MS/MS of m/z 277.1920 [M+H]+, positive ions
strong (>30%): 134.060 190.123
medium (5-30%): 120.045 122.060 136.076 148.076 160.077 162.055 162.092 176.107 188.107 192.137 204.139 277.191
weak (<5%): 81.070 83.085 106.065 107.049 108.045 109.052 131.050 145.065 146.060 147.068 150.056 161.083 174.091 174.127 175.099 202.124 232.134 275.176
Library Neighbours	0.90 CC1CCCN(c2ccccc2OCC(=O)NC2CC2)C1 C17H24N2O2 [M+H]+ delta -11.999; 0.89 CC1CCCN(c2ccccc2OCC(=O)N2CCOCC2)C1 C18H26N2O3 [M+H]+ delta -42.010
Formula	C16H24N2O2
Groups	amide; aniline nitrogen; benzene ring; piperidine
Smiles	CCNC(=O)COc1ccccc1N1CCCC(C)C1
Instrument	Bruker timsTOF Pro 2
Collision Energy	40 eV
Ccs	164.2
